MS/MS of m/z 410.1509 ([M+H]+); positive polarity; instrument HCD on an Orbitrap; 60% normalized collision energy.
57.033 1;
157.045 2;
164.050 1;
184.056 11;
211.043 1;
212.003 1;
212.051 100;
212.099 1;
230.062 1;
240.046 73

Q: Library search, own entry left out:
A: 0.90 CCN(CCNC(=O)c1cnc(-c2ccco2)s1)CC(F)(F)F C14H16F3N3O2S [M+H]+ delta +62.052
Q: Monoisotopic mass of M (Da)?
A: 409.1438
Q: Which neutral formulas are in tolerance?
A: C22H20FN3O4 (-0.4 ppm), C10H20F5N9OS (+1.1 ppm), C18H29Cl2NO5 (+3.3 ppm), C25H19F4N (-4.3 ppm); 80 CHNOPSFCl formulas within 5 ppm
Q: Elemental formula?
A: C22H20FN3O4
Q: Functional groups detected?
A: amide; alcohol; benzene ring; piperazine; aryl fluoride
Q: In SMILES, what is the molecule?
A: O=C(c1ccc(-c2nc3ccc(F)cc3o2)cc1)N1CCN(C(=O)C2(O)CC2)CC1
